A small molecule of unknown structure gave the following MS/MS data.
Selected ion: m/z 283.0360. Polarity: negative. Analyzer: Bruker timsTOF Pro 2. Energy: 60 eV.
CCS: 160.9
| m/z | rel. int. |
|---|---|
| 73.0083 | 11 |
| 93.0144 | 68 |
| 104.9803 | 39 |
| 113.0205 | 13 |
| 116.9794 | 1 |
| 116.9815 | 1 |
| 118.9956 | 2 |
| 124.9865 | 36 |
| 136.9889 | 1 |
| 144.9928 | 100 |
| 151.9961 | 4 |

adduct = [M-H]-
formula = C12H10F2N2O2S
smiles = Cc1cc(NC(=O)CSc2ccc(F)cc2F)on1
